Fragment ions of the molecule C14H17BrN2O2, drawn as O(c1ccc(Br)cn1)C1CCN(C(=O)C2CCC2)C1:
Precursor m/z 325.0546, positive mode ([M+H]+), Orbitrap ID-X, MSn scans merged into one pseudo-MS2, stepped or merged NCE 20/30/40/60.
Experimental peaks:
55.018:10 <C3H3O+>
55.054:22 <C4H7+>
70.065:100 <C4H8N+>
124.076:20 <C7H10NO+>
152.107:49 <C9H14NO+>
173.955:20 <C5H5BrNO+>
243.013:9 <C9H12BrN2O+>
325.054:27 <C14H18BrN2O2+>
